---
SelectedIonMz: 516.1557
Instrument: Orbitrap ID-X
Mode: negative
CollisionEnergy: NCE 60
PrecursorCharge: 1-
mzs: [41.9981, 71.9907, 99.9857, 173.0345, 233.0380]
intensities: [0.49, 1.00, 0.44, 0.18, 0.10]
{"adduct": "[M-H]-", "candidate_formulas": "C23H27N5O7S (-0.3 ppm), C32H27N3S2 (-3.2 ppm), C22H32Cl2F3NO5 (+3.9 ppm); 215 CHNOPSFCl formulas within 5 ppm", "formula": "C23H27N5O7S", "precursor_ion": "C23H26N5O7S-", "fragments": "233.0380 C11H9N2O2S-, 99.9857 C3H2NOS-, 71.9907 C2H2NS-, 41.9981 CNO-", "diagnostic_ions": "41.9981 = cyanate", "class": "Organic acids and derivatives > Carboxylic acids and derivatives > Amino acids, peptides, and analogues", "smiles": "C(=O)(NC1C(=O)N2C1SC(C)(C)C2C(=O)O)C(NC(=O)N1CCN(CC)C(=O)C1=O)c1ccccc1", "name": "piperacillin"}
